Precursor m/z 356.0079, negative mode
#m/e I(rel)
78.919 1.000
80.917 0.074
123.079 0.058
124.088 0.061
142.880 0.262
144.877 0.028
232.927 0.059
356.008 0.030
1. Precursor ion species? [M-H]-
2. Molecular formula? C13H16BrN3O2S
3. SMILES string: Cc1cccc(S(=O)(=O)Nc2cc(C(C)C)n[nH]2)c1Br
4. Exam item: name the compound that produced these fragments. 2-bromo-3-methyl-N-[3-(propan-2-yl)-1H-pyrazol-5-yl]benzene-1-sulfonamide
5. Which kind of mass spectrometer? Bruker timsTOF Pro 2
6. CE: 40 eV
7. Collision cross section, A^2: 171.4
